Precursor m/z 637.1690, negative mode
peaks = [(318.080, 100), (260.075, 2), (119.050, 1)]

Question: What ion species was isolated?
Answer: [2M-H]-
Question: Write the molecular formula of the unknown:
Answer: C16H17NO4S
Question: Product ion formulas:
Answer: 318.080 C16H16NO4S-
Question: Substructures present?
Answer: carboxylic acid; amide; benzene ring; thiophene
Question: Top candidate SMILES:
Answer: CC(NC(=O)Cc1ccsc1)c1ccc(OCC(=O)O)cc1
Question: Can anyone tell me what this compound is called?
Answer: 2-(4-{1-[2-(thiophen-3-yl)acetamido]ethyl}phenoxy)acetic acid
Question: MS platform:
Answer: Bruker timsTOF Pro 2
Question: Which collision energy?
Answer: 20 eV
Question: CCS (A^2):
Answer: 254.7
